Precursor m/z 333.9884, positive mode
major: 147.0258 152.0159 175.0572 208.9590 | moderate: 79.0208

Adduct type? [M+H]+. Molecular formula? C15H12BrNOS. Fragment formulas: 208.9590 C9H6BrO+; 152.0159 C7H6NOS+; 147.0258 C9H7S+. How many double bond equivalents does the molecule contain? 10. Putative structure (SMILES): c1ccc2c(c1)NC(=O)CC(c1ccccc1Br)S2. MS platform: Orbitrap ID-X. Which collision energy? NCE 20/30/60 merged.
